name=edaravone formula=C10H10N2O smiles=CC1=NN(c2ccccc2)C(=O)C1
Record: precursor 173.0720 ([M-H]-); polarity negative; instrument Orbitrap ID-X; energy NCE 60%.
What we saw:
mz,intensity
41.003,24
41.998,6
52.019,6
65.998,66
92.050,100
96.032,4
157.040,4
